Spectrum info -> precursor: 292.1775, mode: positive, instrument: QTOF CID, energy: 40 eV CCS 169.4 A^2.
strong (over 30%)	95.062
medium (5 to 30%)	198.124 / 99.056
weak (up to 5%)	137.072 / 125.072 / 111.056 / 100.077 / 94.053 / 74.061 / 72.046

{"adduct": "[M+H]+", "formula": "C14H21N5O2", "groups": "tertiary amine, pyrazole", "smiles": "C1(N(C)Cc2n[nH]cc2C)COCC1Oc1cnn(C)c1"}
